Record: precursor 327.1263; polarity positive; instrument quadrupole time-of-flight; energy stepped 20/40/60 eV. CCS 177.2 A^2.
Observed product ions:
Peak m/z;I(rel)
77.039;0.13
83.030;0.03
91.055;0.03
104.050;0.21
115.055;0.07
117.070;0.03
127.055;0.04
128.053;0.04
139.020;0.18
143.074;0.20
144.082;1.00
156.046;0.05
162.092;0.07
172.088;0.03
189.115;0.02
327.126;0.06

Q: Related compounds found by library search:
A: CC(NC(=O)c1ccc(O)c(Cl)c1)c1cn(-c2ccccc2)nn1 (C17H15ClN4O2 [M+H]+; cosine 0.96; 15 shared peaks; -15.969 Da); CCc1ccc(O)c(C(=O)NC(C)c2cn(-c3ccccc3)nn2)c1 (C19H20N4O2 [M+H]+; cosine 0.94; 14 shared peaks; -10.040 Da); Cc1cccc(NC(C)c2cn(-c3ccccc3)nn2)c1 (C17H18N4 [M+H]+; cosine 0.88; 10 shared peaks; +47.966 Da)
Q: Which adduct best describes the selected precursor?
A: [M+H]+
Q: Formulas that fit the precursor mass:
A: C14H16F2N4O3 (-0.1 ppm), C17H15FN4O2 (+3.4 ppm), C14H19ClF4N2 (+5.3 ppm), C20H14N4O (+6.9 ppm), C20H22S2 (+8.4 ppm); 54 CHNOPSFCl formulas within 10 ppm
Q: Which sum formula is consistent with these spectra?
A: C17H15FN4O2
Q: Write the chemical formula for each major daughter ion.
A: 156.046 C7H7FNO2+, 139.020 C7H4FO2+
Q: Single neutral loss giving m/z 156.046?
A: C10H9N3
Q: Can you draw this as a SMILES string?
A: c1cc(O)cc(F)c1C(=O)NC(C)c1cn(-c2ccccc2)nn1
